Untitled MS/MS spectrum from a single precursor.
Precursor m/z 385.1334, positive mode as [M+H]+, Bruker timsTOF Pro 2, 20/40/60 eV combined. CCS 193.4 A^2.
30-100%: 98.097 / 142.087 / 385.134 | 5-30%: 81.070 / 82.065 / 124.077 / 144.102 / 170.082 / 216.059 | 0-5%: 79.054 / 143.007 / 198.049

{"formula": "C18H22ClFN2O4", "groups": "carboxylic acid; urea; benzene ring; piperidine; aryl fluoride; aryl chloride", "smiles": "CC1(C(=O)O)CCN(C(=O)NC2CCOC2c2ccc(Cl)c(F)c2)CC1"}
